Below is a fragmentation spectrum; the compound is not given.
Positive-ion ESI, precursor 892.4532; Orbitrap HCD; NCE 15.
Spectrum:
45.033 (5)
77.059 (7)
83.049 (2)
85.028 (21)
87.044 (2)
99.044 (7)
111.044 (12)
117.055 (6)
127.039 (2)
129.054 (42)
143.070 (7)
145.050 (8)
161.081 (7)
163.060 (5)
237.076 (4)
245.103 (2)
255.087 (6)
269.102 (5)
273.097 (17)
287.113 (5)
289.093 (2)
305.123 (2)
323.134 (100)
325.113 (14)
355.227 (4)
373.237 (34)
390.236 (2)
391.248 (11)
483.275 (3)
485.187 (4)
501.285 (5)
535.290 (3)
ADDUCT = [M+NH4]+
FRAGMENTS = 391.248 C23H35O5+, 373.237 C23H33O4+, 325.113 C12H21O10+, 145.050 C6H9O4+, 129.054 C6H9O3+, 99.044 C5H7O2+, 85.028 C4H5O2+, 77.059 C3H9O2+
FORMULA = C42H66O19
CLASS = Lipids and lipid-like molecules > Steroids and steroid derivatives > Steroid lactones
GROUPS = lactone, alcohol, methoxy, glycoside, steroid-type tetracycle
SMILES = COC1C(O)C(OC2CCC3(C)C(CCC4C3CCC35COC6(COC(=O)C6)C3CCC45O)C2)OC(C)C1OC1OC(CO)C(OC2OC(CO)C(O)C(O)C2O)C(O)C1O
